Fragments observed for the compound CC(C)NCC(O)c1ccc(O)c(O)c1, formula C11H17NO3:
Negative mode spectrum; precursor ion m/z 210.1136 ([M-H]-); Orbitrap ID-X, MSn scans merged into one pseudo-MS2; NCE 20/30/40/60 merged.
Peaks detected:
<peaks>
{192.1024, 1000} C11H14NO2-
{122.0370, 468} C7H6O2-
{210.1129, 61} C11H16NO3-
{148.0398, 60} C8H6NO2-
{149.0477, 57} C8H7NO2-
</peaks>
